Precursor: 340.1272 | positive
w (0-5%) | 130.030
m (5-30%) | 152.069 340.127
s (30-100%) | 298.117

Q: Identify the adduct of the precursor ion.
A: [M+H]+
Q: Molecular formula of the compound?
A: C16H16F3N3O2
Q: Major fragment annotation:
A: 298.117 C14H15F3N3O+; 152.069 C6H9F3N+
Q: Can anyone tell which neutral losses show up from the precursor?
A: C2H2O (ketene) to 298.117
Q: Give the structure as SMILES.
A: CC(=O)N1CC(NC(=O)c2cccc(C#N)c2)CCC1C(F)(F)F
Q: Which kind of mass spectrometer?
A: Bruker timsTOF Pro 2
Q: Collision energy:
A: 20 eV
Q: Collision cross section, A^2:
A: 185.2
